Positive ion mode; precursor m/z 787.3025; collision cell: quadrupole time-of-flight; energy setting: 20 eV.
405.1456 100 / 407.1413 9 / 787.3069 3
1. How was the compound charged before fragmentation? [2M+Na]+
2. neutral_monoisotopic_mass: 382.1562
3. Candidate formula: C18H26N2O5S
4. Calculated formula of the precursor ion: C36H52N4NaO10S2+
5. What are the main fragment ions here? 405.1456 C18H26N2NaO5S+
